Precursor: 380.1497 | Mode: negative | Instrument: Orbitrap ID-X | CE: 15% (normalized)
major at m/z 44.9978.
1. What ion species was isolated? [M+HCOO]-
2. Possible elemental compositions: C16H22ClN5O (+0.6 ppm), C16H30ClNS2 (+2.0 ppm), C12H23FN5O3P (-2.3 ppm), C13H23ClFN5O2 (-2.8 ppm); 23 CHNOPSFCl formulas within 5 ppm
3. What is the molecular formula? C16H22ClN5O
4. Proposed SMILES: C(C)(C)(C)CNC(=O)NCc1ccc(C)nc1-n1cc(Cl)cn1
